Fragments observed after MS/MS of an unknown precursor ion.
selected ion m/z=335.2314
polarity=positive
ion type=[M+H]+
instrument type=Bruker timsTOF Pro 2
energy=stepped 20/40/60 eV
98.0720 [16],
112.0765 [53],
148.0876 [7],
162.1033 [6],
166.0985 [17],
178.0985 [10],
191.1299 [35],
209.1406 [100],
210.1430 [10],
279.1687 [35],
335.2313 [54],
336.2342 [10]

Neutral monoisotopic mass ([M+H]+): 335.2314 - 1.0073 = 334.2241 Da
At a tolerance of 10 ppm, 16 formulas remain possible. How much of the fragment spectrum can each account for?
C17H29F3N2O +2.8 ppm, 80%
C15H26N8O +3.5 ppm, 93%
C19H30N2O3 -4.5 ppm, 93%
Tied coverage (C15H26N8O / C19H30N2O3). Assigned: C15H26N8O | +3.5 ppm | RDBE 7
Fragment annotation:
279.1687 C11H19N8O+, loss of butene (C4H8)
209.1406 C10H17N4O+, loss of C5H10N4
191.1299 C10H15N4+, loss of C5H12N4O
178.0985 C9H12N3O+, loss of C6H15N5
166.0985 C8H12N3O+, loss of C7H15N5
112.0765 C6H10NO+, loss of C9H17N7
98.0720 C4H8N3+, loss of C11H19N5O
Annotation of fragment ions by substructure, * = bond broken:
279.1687 *n1nnnc1CN1CCCC(O)(Cc2nncn2C)C1
209.1406 *CN1CCCC(O)(Cc2nncn2C)C1
191.1299 *CN1CCCC(*)(Cc2nncn2C)C1
178.0985 *CCCC(O)(C*)Cc1nncn1C
Structure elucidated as c1nnc(CC2(O)CCCN(Cc3nnnn3C(C)(C)C)C2)n1C; its formula is C15H26N8O.
